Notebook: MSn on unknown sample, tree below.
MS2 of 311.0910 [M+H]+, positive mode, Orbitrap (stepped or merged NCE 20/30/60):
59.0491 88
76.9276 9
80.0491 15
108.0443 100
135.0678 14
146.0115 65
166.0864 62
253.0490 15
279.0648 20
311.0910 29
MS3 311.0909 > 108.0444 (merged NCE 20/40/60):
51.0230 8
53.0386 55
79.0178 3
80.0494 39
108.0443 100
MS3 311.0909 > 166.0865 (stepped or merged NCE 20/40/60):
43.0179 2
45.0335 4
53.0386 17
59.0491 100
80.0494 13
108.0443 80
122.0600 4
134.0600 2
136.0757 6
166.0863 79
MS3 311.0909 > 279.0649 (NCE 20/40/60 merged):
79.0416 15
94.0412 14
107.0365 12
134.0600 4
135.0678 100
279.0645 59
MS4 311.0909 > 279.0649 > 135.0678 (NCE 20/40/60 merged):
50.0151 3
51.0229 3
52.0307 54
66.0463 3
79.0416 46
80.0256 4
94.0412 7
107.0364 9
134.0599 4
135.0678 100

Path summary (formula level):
C13H16ClN4O3+ -(C7H10ClN3O2)-> C6H6NO+
C13H16ClN4O3+ -(C4H4ClN3O)-> C9H12NO2+
C13H16ClN4O3+ -(CH4O)-> C12H12ClN4O2+
Question: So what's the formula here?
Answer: C13H15ClN4O3
Question: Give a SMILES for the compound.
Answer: COCCOc1ccc(CNc2cn[nH]c(=O)c2Cl)cn1
